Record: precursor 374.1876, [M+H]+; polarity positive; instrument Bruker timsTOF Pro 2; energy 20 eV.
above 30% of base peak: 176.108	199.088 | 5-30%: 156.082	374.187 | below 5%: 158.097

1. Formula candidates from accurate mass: C18H26F3N3S (+1.0 ppm), C13H30ClFN5O2P (-1.7 ppm), C23H23N3O2 (+3.5 ppm), C14H31NO8S (+8.8 ppm); 69 CHNOPSFCl formulas within 10 ppm
2. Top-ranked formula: C23H23N3O2
3. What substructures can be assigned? urea; benzene ring; pyridine; pyrrolidine
4. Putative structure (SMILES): O=C(NCCc1ccc2ccccc2n1)N1CCC2(C1)OCc1ccccc12
